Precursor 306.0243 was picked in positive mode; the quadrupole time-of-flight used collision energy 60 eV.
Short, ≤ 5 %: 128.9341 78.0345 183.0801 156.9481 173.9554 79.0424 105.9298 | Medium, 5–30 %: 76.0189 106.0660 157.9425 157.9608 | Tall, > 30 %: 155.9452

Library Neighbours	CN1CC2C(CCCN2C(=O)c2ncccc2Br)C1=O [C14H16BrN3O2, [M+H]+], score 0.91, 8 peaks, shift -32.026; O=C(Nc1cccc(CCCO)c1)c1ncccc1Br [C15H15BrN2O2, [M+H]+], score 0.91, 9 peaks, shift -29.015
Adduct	[M+H]+
Formula	C13H12BrN3O
Fragments	157.9608 C5H5BrN+, 155.9452 C5H3BrN+, 106.0660 C7H8N+, 78.0345 C5H4N+, 76.0189 C5H2N+
Groups	amide, pyridine, aryl bromide
Smiles	CCc1cccnc1NC(=O)c1ncccc1Br
